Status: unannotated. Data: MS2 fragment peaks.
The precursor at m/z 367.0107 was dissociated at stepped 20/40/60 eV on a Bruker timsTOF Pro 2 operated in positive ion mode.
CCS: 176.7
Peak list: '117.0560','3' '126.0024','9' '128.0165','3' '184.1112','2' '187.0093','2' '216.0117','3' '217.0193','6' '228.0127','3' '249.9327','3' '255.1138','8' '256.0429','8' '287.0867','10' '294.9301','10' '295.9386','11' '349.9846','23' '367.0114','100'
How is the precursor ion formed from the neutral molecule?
[M+H]+
Monoisotopic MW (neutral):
366.0038
Write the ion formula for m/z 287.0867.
C15H15N2O2S+
Which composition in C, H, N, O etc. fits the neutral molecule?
C15H15BrN2O2S
What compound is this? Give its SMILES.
Cc1nscc1C(=O)N1CC(C)(C)Oc2cc(Br)ccc21
